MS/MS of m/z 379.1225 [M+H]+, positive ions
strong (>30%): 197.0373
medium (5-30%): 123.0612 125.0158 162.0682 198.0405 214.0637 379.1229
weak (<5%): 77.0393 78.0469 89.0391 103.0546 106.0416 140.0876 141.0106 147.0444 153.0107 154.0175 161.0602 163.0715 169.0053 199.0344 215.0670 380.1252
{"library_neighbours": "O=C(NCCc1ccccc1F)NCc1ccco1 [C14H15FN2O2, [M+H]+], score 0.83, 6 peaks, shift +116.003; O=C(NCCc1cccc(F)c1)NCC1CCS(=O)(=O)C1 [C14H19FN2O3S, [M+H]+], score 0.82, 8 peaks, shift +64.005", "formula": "C19H20ClFN2O3", "groups": "urea, benzene ring, aryl fluoride, aryl chloride", "smiles": "O=C(NCCc1ccc(F)cc1)NCCc1cc(Cl)c2c(c1)OCCO2", "instrument": "Bruker timsTOF Pro 2", "collision_energy": "20/40/60 eV combined", "ccs": "181.0"}
